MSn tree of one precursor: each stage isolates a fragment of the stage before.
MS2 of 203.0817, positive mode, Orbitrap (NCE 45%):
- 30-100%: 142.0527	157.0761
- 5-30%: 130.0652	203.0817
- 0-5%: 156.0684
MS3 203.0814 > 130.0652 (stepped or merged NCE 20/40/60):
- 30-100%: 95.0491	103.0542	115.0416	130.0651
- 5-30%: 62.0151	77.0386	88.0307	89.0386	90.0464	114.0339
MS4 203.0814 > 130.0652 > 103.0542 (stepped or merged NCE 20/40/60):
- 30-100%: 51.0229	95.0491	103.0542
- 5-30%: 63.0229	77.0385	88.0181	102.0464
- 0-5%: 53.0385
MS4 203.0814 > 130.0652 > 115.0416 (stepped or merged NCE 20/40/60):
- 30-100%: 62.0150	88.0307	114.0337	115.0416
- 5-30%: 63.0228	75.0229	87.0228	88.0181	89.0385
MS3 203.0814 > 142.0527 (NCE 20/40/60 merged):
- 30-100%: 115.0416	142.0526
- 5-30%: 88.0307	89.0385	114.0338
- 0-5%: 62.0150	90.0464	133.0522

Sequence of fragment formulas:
C11H11N2O2+ -(C2H5O2)-> C9H6N2+
adduct	[M+H]+
formula	C11H10N2O2
smiles	C(=O)(O)c1nc(-c2ccccc2)cn1C
